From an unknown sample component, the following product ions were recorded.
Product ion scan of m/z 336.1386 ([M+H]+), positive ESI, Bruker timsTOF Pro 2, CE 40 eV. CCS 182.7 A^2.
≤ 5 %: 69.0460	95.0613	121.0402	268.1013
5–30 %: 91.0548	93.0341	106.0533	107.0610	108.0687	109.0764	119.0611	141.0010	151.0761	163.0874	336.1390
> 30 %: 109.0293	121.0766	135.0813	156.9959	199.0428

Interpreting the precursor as [M+H]+ gives M = 336.1386 - 1.0073, i.e. 335.1313 Da.
Elemental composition C16H21N3O3S (+2.9 ppm, RDBE 8), picked from 58 formulas within 10 ppm.
Sub-formulas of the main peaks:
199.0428 C9H11O3S+, loss of C7H11N3
156.9959 C6H5O3S+, loss of C10H17N3
135.0813 C9H11O+, loss of C7H11N3O2S
121.0766 C7H9N2+, loss of C9H13NO3S
108.0687 C6H8N2+, loss of C10H14NO3S
107.0610 C6H7N2+, loss of C10H15NO3S
93.0341 C6H5O+, loss of C10H17N3O2S
Result: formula C16H21N3O3S, SMILES CCCOc1ccc(S(=O)(=O)N2CCCC2c2ncc[nH]2)cc1
